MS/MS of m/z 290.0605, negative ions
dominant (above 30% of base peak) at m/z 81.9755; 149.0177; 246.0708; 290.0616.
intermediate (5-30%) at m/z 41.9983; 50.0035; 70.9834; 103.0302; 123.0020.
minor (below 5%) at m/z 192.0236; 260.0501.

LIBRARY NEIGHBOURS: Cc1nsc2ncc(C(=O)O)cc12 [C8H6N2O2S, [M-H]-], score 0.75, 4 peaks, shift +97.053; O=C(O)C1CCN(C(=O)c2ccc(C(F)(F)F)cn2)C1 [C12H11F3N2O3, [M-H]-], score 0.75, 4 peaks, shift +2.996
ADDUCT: [M-H]-
NEUTRAL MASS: 291.0678
CANDIDATE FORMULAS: C13H13N3O3S (0.0 ppm), C16H9F4N (+2.3 ppm), C6H19ClN5O2PS (-2.7 ppm); 26 CHNOPSFCl formulas within 5 ppm
FORMULA: C13H13N3O3S
FRAGMENTS: 246.0708 C12H12N3OS-, 192.0236 C8H6N3OS-, 149.0177 C7H5N2S-, 50.0035 C3N-, 41.9983 CNO-
NEUTRAL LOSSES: CO2 (carbon dioxide) to 246.0708
SMILES: Cc1nsc2ncc(C(=O)N3CCC(C(=O)O)C3)cc12
INSTRUMENT: Orbitrap ID-X, MSn scans merged into one pseudo-MS2
COLLISION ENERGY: stepped or merged NCE 20/30/40/60
